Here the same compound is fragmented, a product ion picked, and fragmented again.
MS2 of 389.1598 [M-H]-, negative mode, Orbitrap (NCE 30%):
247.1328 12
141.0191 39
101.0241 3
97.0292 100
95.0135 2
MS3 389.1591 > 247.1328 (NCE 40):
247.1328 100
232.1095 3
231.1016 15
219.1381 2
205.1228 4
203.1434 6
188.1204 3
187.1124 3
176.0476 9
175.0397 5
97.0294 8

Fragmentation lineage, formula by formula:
C21H25O7- -(C6H6O4)-> C15H19O3-
{"formula": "C21H26O7", "class": "Naphthofurans", "smiles": "C12C(OC(=O)C=CC=CC(=O)O)C=C3COC(=O)C3(O)C1(C)CCCC2(C)C"}
